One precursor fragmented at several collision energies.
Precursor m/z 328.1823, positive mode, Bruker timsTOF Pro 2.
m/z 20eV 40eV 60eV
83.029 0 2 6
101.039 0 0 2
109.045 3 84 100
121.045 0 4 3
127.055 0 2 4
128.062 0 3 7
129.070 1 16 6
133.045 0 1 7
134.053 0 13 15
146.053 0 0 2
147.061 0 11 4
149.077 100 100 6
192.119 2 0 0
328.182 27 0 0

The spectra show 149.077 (C10H10F+) as the strongest signal at low energy, with 109.045 (C7H6F+) taking its place at high energy.
1. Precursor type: [M+H]+
2. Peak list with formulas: 149.077 C10H10F+; 147.061 C10H8F+; 134.053 C9H7F+; 129.070 C10H9+; 109.045 C7H6F+
3. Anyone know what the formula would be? C19H22FN3O
4. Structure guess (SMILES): CN(CC(=O)NCc1cccnc1)C(c1ccc(F)cc1)C1CC1
